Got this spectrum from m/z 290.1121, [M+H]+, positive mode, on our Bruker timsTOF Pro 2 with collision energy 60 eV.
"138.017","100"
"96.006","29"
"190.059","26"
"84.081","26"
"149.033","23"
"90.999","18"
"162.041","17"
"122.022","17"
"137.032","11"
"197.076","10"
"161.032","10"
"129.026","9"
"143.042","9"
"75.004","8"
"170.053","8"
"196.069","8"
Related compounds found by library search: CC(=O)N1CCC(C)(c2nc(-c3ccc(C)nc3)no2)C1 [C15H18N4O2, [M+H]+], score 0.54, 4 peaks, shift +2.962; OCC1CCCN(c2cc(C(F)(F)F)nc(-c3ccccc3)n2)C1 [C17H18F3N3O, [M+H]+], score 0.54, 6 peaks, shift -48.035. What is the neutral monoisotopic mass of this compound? 289.1038. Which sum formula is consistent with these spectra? C12H14F3N3O2. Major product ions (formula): 190.059 C7H7F3N3+; 149.033 C5H4F3N2+; 84.081 C5H10N+. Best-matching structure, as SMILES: c1(C)nc(N2CCCC(C(=O)O)C2)cc(C(F)(F)F)n1.
